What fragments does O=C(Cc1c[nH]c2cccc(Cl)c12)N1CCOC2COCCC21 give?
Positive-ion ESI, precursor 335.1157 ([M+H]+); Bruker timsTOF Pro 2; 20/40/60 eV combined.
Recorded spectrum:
- STRONG (over 30%): 144.1023 164.0265 335.1159
- MEDIUM (5 to 30%): 128.0498 129.0571
- WEAK (up to 5%): 100.0762 101.0393 128.0267
